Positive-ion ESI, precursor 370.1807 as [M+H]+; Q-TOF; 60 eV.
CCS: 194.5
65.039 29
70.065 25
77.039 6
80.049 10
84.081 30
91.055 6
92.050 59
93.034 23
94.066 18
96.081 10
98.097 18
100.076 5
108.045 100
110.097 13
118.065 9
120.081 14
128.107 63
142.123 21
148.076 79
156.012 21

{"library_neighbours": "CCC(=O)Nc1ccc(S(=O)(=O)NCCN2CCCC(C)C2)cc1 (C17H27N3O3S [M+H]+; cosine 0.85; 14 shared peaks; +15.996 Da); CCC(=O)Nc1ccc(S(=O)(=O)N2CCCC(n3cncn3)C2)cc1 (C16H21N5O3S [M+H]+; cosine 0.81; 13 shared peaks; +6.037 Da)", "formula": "C17H27N3O4S", "smiles": "CCC(=O)Nc1ccc(S(=O)(=O)NCCN2CC(C)OC(C)C2)cc1", "name": "N-(4-{[2-(2,6-dimethylmorpholin-4-yl)ethyl]sulfamoyl}phenyl)propanamide"}
